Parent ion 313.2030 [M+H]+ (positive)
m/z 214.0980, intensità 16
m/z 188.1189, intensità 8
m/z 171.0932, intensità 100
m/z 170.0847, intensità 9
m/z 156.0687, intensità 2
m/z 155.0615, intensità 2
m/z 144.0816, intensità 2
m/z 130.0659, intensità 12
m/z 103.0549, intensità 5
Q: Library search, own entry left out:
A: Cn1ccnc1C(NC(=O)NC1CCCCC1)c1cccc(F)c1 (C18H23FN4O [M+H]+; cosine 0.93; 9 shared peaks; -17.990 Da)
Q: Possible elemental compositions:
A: C15H25FN4O2 (-1.4 ppm), C18H24N4O (+2.3 ppm), C12H26F2N4O3 (-5.0 ppm), C15H30F2O2S (+7.3 ppm); 20 CHNOPSFCl formulas within 10 ppm
Q: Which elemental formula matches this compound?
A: C18H24N4O
Q: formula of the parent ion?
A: C18H25N4O+
Q: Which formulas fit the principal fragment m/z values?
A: 214.0980 C12H12N3O+; 188.1189 C11H14N3+; 171.0932 C11H11N2+; 170.0847 C11H10N2+
Q: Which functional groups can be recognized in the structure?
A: urea; benzene ring; imidazole
Q: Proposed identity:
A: 3-cyclohexyl-1-[(1-methyl-1H-imidazol-2-yl)(phenyl)methyl]urea
Q: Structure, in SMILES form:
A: Cn1ccnc1C(NC(=O)NC1CCCCC1)c1ccccc1
Q: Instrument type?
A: Bruker timsTOF Pro 2
Q: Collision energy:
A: stepped 20/40/60 eV
Q: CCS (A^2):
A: 180.3
